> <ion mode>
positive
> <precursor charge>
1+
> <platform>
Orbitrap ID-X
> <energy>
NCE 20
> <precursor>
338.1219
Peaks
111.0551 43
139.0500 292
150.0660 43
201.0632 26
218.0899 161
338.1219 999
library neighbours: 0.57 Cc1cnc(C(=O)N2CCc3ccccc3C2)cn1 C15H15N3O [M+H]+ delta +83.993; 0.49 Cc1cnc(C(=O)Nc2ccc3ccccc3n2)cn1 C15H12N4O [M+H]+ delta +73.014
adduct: [M+H]+
formula: C15H14F3N5O
fragments: 218.0899 C9H11F3N3+, 150.0660 C7H8N3O+
groups: amide, pyridine, pyrrolidine, pyrimidine, trifluoromethyl
smiles: Nc1cccnc1C(=O)N1CCC(c2nccc(C(F)(F)F)n2)C1
